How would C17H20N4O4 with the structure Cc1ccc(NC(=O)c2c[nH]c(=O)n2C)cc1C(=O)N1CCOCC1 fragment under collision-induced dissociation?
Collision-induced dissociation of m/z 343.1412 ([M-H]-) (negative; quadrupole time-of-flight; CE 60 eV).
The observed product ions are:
97.0413; 100 "C4H5N2O-" | 104.0497; 2 "C7H6N-" | 106.0658; 5 "C7H8N-" | 130.0666; 2 "C9H8N-" | 132.0454; 5 "C8H6NO-" | 143.0619; 5 "C9H7N2-" | 145.0501; 2 | 150.0568; 10 | 219.1160; 3
CCS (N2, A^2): 186.4
